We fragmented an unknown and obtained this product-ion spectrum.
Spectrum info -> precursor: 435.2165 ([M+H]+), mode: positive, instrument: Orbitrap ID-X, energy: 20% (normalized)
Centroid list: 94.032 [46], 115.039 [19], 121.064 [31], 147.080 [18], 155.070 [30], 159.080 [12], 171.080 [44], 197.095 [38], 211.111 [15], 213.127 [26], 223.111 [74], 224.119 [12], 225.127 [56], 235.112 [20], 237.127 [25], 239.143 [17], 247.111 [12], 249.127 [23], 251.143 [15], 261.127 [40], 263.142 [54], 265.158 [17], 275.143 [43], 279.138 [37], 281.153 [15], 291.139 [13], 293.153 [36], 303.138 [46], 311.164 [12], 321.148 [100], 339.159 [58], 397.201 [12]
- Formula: C24H31FO6
- Record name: flunisolide
- 2D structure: CC1(C)OC2CC3C4CC(F)C5=CC(=O)C=CC5(C)C4C(O)CC3(C)C2(C(=O)CO)O1
